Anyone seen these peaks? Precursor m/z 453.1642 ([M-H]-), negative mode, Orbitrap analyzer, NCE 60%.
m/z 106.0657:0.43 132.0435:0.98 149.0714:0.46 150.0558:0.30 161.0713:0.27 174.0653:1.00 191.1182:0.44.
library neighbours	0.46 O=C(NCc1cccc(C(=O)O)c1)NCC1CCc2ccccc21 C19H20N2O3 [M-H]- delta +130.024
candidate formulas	C20H22N8O5 (+0.4 ppm), C30H27ClO2 (+3.3 ppm), C21H30ClF3O5 (-4.2 ppm); 122 CHNOPSFCl formulas within 5 ppm
formula	C20H22N8O5
rdbe	14
name	methotrexate
smiles	CN(Cc1cnc2nc(N)nc(N)c2n1)c1ccc(C(=O)NC(CCC(=O)O)C(=O)O)cc1
